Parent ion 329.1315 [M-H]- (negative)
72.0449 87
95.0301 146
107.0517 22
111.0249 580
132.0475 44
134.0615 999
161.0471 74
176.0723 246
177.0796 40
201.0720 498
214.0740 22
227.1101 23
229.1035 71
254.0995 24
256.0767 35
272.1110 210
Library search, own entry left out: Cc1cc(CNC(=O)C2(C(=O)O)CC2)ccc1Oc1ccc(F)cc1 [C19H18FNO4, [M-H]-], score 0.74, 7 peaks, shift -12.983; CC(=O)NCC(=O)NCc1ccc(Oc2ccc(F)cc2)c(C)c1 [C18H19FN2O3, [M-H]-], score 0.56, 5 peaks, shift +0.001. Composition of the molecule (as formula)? C18H19FN2O3. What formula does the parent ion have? C18H18FN2O3-. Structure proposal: CNC(=O)CC(=O)NCc1ccc(Oc2ccc(F)cc2)c(C)c1. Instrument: Bruker timsTOF Pro 2. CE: 40 eV. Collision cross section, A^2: 189.0.
